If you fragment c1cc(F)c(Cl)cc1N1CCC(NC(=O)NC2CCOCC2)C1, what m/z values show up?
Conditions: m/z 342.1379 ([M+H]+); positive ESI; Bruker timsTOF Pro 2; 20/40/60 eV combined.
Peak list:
tall, over 30%: m/z 198.049 [C10H10ClFN+]	215.075 [C10H13ClFN2+]	156.002 [C7H4ClFN+]
medium, 5 to 30%: m/z 342.139 [C16H22ClFN3O2+]	128.991 [C6H3ClF+]	241.055 [C11H11ClFN2O+]
CCS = 184.8
